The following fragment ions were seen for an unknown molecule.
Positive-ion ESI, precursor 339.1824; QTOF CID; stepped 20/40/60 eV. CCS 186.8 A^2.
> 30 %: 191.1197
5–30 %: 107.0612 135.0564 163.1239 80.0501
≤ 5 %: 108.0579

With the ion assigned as [M+H]+, the free molecule has mass 339.1824 - 1.0073 = 338.1751.
10 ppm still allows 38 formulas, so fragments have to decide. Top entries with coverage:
C16H23FN4O3 -0.9 ppm, 100%
C17H27N2O3P -2.4 ppm, 100%
C19H22N4O2 +2.5 ppm, 100%
C14H23ClN8 +5.0 ppm, 100%
Fragments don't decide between C19H22N4O2 and C14H23ClN8 here. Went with C19H22N4O2 (+2.5 ppm, RDBE 11).
Explaining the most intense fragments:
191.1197 C11H15N2O+, loss of C8H8N2O
163.1239 C10H15N2+, loss of C9H8N2O2
135.0564 C7H7N2O+, loss of C12H16N2O
107.0612 C6H7N2+, loss of C13H16N2O2
Structure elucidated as CC(C)Cn1ncc(C(=O)NCc2nc3ccccc3o2)c1C1CC1; its formula is C19H22N4O2.
